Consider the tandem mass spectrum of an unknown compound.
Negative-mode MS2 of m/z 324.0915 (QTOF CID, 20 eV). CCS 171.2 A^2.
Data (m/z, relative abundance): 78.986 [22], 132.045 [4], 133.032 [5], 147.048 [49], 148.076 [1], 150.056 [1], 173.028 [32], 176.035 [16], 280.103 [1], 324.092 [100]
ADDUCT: [M-H]-
FORMULA: C15H19NO5S
SMILES: Cc1ccc(NC(=O)CS(=O)(=O)C2CCCC2)cc1C(=O)O
